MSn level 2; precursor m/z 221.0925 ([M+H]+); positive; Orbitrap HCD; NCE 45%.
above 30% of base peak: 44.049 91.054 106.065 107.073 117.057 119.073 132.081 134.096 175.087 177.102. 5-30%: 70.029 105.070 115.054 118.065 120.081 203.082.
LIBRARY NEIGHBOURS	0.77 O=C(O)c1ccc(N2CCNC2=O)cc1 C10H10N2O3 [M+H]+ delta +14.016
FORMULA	C11H12N2O3
FRAGMENTS	177.102 C10H13N2O+; 134.096 C9H12N+; 132.081 C9H10N+; 119.073 C8H9N+; 117.057 C8H7N+; 107.073 C7H9N+; 91.054 C7H7+; 44.049 C2H6N+
NEUTRAL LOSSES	CO2 (carbon dioxide) to 177.102
RDBE	7
SMILES	Cc1cc(C(=O)O)ccc1N1CCNC1=O
